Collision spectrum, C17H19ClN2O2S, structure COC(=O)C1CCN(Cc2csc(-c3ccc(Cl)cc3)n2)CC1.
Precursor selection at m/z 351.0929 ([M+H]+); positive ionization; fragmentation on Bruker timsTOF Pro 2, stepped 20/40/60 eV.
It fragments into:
# > 30 %
207.9991, 351.0935
# 5–30 %
70.9958, 138.0111, 319.0678
CCS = 185.3
